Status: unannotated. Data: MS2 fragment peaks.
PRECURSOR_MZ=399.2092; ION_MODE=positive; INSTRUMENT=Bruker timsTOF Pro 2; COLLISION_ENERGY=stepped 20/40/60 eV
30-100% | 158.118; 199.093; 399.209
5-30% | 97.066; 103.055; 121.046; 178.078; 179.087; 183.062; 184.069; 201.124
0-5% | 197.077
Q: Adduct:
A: [M+H]+
Q: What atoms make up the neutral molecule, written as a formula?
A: C23H27FN2O3
Q: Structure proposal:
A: O=C(NC(Cc1ccccc1)c1ccccc1F)N1CCOC2(CCOCC2)C1
